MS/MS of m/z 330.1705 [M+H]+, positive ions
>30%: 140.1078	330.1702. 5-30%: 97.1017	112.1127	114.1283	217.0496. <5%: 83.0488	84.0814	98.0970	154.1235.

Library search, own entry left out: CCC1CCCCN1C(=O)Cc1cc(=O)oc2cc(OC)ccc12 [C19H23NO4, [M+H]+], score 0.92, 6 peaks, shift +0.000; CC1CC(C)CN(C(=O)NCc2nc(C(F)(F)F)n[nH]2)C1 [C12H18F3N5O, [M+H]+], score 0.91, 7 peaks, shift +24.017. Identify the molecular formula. C19H23NO4. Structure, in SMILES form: C1C(C)CN(C(=O)Cc2cc(=O)oc3cc(OC)ccc23)CC1C. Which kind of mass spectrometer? Bruker timsTOF Pro 2. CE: 20 eV. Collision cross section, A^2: 183.2.
